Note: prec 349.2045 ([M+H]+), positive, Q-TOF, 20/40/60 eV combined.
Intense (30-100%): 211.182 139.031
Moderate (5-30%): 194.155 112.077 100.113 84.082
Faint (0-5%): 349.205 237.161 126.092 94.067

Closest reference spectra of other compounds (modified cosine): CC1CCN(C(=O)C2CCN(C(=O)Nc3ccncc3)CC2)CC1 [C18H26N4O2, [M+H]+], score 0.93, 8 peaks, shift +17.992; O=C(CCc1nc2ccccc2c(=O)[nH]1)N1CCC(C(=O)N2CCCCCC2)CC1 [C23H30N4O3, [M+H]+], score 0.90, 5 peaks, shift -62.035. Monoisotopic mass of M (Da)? 348.1962. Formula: C18H25FN4O2. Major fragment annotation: 211.182 C12H23N2O+, 139.031 C6H4FN2O+, 100.113 C6H14N+. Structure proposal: CC1CCN(C(=O)C2CCN(C(=O)Nc3ccncc3F)CC2)CC1. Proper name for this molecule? N-(3-fluoropyridin-4-yl)-4-(4-methylpiperidine-1-carbonyl)piperidine-1-carboxamide.
